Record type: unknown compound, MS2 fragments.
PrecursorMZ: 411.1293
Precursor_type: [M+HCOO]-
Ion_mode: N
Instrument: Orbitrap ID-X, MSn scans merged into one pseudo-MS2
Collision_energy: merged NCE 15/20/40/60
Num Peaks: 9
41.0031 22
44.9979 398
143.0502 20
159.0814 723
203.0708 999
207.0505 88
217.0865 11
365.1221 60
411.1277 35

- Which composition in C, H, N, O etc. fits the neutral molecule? C18H22O8
- Structural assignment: C=C(C)C1Cc2cc(C(=O)OC3OC(CO)C(O)C(O)C3O)ccc2O1
